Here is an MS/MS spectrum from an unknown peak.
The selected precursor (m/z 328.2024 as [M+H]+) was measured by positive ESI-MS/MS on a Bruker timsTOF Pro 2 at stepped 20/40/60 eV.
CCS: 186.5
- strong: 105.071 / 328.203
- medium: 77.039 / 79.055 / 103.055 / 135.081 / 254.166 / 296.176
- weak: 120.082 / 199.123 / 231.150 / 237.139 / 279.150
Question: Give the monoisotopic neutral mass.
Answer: 327.1947
Question: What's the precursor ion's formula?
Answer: C19H26N3O2+
Question: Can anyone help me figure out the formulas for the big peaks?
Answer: 296.176 C18H22N3O+; 254.166 C16H20N3+; 231.150 C14H19N2O+; 135.081 C9H11O+; 105.071 C8H9+; 103.055 C8H7+; 79.055 C6H7+; 77.039 C6H5+
Question: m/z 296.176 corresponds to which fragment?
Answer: C18H22N3O+
Question: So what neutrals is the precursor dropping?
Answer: CH4O (methanol) to 296.176; C3H6O2 (C3H6O2 (methyl acetate or propionic acid)) to 254.166
Question: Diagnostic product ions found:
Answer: 77.039 = phenyl
Question: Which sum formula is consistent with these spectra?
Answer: C19H25N3O2
Question: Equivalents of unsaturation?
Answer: 9
Question: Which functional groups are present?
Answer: lactam; methoxy; benzene ring; pyrazole
Question: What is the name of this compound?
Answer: 6-(1-{[3-(methoxymethyl)phenyl]methyl}-3,5-dimethyl-1H-pyrazol-4-yl)piperidin-2-one
Question: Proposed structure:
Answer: COCc1cccc(Cn2nc(C)c(C3CCCC(=O)N3)c2C)c1
